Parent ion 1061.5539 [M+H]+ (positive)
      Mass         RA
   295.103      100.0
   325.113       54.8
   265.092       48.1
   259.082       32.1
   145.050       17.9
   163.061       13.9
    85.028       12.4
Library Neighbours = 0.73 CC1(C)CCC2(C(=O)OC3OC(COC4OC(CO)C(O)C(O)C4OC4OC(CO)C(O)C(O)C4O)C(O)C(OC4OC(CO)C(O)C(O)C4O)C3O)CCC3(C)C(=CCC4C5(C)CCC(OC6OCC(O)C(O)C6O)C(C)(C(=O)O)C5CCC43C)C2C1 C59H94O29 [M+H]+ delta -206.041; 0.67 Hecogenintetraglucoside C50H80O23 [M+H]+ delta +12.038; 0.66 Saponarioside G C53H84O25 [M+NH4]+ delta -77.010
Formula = C52H84O22
Np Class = Terpenoids > Triterpenoids
Groups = carboxylic acid, alcohol, glycoside
Smiles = CC1(C)CCC2(C(=O)O)C(O)CC3(C)C(=CCC4C5(C)CCC(OC6OC(COC7OCC(O)C(O)C7OC7OCC(O)C(O)C7O)C(O)C(O)C6OC6OC(CO)C(O)C(O)C6O)C(C)(C)C5CCC43C)C2C1
Main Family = Fabaceae
Instrument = Orbitrap ID-X
Collision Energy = NCE 15
